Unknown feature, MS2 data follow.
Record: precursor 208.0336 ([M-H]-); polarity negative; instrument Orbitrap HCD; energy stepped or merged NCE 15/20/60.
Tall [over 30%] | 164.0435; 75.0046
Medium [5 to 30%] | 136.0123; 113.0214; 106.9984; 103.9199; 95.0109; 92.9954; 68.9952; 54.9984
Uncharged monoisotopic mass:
209.0412
Which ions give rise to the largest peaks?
164.0435 C5H5F3N3-, 136.0123 C3HF3N3-, 68.9952 CF3-
Neutral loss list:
CO2 (carbon dioxide) to 164.0435
Suggest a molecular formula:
C6H6F3N3O2
Rings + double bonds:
4
Write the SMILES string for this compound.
CCn1nnc(C(=O)O)c1C(F)(F)F
